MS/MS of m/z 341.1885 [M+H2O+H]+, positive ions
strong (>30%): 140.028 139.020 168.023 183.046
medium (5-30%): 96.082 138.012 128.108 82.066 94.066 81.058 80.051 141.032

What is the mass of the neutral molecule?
322.1715
Possible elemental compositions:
C17H26N2O2S (-2.6 ppm), C17H23FN2O3 (+4.3 ppm), C25H22 (-4.6 ppm), C14H24F6O (-7.7 ppm); 30 CHNOPSFCl formulas within 10 ppm
So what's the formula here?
C17H26N2O2S
Fragment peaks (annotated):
140.028 C7H8OS+, 139.020 C7H7OS+, 138.012 C7H6OS+, 128.108 C7H14NO+, 96.082 C6H10N+, 94.066 C6H8N+, 82.066 C5H8N+, 81.058 C5H7N+
Precursor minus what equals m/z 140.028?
C10H21N2O2
Structure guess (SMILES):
COCCN1CCC(CNC(=O)c2sccc2C2CC2)CC1
MS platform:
Bruker timsTOF Pro 2
Collision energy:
60 eV
Collision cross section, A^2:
176.2
